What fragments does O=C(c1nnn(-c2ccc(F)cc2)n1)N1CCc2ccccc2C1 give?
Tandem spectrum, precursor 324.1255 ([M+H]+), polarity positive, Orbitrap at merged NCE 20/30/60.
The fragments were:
above 30% of base peak: m/z 110.040; 132.081 [C9H10N+]; 142.065 [C10H8N+]; 160.076 [C10H10NO+]
5-30%: m/z 83.029; 105.070 [C8H9+]; 115.054 [C9H7+]; 117.070 [C9H9+]; 134.096 [C9H12N+]; 165.046
below 5%: m/z 138.035
